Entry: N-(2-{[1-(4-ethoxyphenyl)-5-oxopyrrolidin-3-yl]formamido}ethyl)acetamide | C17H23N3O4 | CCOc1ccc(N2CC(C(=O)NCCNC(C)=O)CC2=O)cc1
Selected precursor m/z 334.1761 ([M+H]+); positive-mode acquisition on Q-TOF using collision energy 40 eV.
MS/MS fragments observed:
#	Peak m/z	Relative	assignment
1	86.060	9	C4H8NO+
2	94.042	3
3	122.061	31	C7H8NO+
4	125.072	3	C6H9N2O+
5	126.056	5	C6H8NO2+
6	135.032	2	C7H5NO2+
7	143.082	4	C6H11N2O2+
8	150.092	100	C9H12NO+
9	163.064	4	C9H9NO2+
10	204.101	3	C12H14NO2+
